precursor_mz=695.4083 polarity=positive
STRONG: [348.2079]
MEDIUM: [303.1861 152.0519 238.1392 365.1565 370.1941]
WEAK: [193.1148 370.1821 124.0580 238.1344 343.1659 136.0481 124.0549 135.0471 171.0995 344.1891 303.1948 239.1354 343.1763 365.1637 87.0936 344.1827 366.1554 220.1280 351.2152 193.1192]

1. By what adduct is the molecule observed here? [2M+H]+
2. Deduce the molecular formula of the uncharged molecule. C19H26FN3O2
3. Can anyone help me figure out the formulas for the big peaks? 348.2079 C19H27FN3O2+
4. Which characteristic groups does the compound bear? amide; secondary amine; benzene ring; pyrrolidine; aryl fluoride
5. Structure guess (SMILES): NC(=O)C(NC1CCN(C(=O)C2CCCCC2)C1)c1ccc(F)cc1
6. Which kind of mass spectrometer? Bruker timsTOF Pro 2
7. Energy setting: stepped 20/40/60 eV
8. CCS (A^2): 263.8
